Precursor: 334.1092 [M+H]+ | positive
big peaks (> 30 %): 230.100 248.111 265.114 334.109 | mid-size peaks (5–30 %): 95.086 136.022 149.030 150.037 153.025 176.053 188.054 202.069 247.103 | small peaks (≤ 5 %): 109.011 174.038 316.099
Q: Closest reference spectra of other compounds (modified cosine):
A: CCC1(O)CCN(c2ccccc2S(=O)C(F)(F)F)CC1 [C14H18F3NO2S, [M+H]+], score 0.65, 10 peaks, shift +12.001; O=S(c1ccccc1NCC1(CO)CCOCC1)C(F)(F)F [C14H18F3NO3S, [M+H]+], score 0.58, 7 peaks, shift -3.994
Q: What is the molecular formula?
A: C15H18F3NO2S
Q: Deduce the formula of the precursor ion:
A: C15H19F3NO2S+
Q: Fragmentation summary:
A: 265.114 C14H19NO2S+; 248.111 C14H18NOS+; 247.103 C14H17NOS+; 176.053 C10H10NS+; 136.022 C7H6NS+
Q: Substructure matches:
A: alcohol, aniline nitrogen, benzene ring, pyrrolidine, trifluoromethyl
Q: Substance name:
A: rac-(3aR,5R,7aS)-2-(2-trifluoromethanesulfinylphenyl)-octahydro-1H-isoindol-5-ol
Q: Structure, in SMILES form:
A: FC(F)(F)S(=O)c1ccccc1N1CC2CCC(O)CC2C1
Q: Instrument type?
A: Bruker timsTOF Pro 2
Q: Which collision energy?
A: stepped 20/40/60 eV
Q: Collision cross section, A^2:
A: 164.3
